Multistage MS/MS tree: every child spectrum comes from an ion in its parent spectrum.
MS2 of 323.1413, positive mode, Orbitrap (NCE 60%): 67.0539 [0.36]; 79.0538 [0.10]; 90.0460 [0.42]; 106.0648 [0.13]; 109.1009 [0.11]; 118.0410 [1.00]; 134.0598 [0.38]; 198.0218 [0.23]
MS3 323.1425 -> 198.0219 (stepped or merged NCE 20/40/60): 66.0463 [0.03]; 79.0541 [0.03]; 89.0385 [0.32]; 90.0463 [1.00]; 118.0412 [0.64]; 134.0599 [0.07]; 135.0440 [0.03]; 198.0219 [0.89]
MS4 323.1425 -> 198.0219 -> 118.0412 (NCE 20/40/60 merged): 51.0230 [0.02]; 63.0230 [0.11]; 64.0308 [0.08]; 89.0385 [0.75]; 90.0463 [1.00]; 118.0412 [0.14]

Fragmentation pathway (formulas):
C16H23N2O3S+ -(C8H15N)-> C8H8NO3S+ -(H2NO2S)-> C8H6O+
- Note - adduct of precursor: [M+H]+
- Formula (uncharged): C16H22N2O3S
- Any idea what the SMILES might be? NS(=O)(=O)Cc1cccc(C(=O)NC2CC23CCCCC3)c1
